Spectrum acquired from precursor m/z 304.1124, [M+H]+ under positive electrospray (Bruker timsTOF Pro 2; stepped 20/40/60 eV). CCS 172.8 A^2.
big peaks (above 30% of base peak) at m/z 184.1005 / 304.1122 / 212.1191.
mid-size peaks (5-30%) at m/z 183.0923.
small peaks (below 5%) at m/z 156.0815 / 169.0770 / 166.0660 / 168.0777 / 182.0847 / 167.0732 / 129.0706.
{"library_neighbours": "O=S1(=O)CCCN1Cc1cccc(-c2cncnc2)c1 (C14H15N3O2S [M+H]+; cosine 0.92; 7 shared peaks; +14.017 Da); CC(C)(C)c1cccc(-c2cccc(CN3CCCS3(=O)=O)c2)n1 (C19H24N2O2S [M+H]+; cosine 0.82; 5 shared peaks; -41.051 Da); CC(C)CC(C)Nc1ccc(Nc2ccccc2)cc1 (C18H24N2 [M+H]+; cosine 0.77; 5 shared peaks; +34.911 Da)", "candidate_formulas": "C12H18FN3O3S (-0.6 ppm), C13H22NO3PS (-2.2 ppm), C15H17N3O2S (+3.2 ppm), C7H13F4N7O2 (-5.2 ppm), C12H18F5NS (-9.5 ppm); 45 CHNOPSFCl formulas within 10 ppm", "formula": "C15H17N3O2S", "precursor_ion": "C15H18N3O2S+", "groups": "sulfonamide; benzene ring; pyridine", "smiles": "Nc1cncc(-c2cccc(CN3CCCS3(=O)=O)c2)c1", "name": "2-{[3-(5-aminopyridin-3-yl)phenyl]methyl}-1lambda6,2-thiazolidine-1,1-dione"}
